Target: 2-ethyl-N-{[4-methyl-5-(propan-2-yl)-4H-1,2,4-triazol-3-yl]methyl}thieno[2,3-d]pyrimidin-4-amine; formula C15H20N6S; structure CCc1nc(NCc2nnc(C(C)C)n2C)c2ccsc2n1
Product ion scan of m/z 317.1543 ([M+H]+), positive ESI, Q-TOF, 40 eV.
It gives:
DOMINANT: 126.1033	138.1032	192.0597
INTERMEDIATE: 84.0808	111.0794	163.0331	194.0561
MINOR: 94.0651	95.0733	108.0809	110.0717	137.0170
